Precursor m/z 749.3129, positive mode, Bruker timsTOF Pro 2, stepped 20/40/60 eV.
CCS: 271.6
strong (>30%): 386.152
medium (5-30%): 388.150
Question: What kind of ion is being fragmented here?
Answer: [2M+Na]+
Question: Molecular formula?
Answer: C18H25N3O3S
